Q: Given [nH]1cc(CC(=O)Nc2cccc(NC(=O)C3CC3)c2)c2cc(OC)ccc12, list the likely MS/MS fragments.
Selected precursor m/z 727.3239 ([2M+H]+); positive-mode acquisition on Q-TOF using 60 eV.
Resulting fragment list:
abundant (above 30% of base peak): 160.0761
less abundant (5-30%): 177.1024, 228.1027
low abundance (below 5%): 296.1390
